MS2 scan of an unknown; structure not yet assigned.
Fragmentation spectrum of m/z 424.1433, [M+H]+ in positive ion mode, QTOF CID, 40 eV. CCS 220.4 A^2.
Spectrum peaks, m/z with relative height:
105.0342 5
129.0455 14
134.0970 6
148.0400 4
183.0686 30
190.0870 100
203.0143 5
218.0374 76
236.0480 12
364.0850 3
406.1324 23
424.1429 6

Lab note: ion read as [M+H]+, so M = 424.1433 - 1.0073 = 423.1360 Da.
Searched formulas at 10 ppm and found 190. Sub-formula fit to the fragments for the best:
C16H22ClN9OS +0.9 ppm, 100%
C21H21N5O3S -1.2 ppm, 99%
C15H22N9O2PS +1.3 ppm, 100%
C16H21F4N5O2S +1.9 ppm, 100%
C23H22ClN3O3 +2.5 ppm, 100%
Coverage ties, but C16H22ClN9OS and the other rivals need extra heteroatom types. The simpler C23H22ClN3O3 is right (+2.5 ppm; RDBE 14).
Consistent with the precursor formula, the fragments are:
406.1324 C23H21ClN3O2+, loss of water (H2O)
218.0374 C12H9ClNO+, loss of C11H14N2O2
190.0870 C11H12NO2+, loss of C12H11ClN2O
134.0970 C9H12N+, loss of C14H11ClN2O3
105.0342 C7H5O+, loss of C16H18ClN3O2; benzoyl
Pieces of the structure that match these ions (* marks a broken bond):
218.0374 *c1ccc(-c2ccc(OC)c(Cl)c2)cn1
190.0870 *C(=O)c1ccc(C(=O)NC(C)C)cc1
Record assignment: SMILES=COc1ccc(-c2ccc(NC(=O)c3ccc(C(=O)NC(C)C)cc3)nc2)cc1Cl; formula=C23H22ClN3O3
